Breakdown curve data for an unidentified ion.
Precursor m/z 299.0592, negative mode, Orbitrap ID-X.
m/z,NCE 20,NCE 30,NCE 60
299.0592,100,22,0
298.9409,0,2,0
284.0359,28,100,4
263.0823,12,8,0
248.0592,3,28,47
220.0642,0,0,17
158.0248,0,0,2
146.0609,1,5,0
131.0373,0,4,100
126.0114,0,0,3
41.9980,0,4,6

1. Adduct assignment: [M-H]-
2. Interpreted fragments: 284.0359 C15H9ClN2O2-, 263.0823 C16H11N2O2-, 248.0592 C15H8N2O2-, 220.0642 C14H8N2O-
3. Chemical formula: C16H13ClN2O2
4. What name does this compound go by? N-(2-chlorophenyl)-5-methoxy-1H-indole-2-carboxamide
5. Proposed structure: COc1ccc2[nH]c(C(=O)Nc3ccccc3Cl)cc2c1
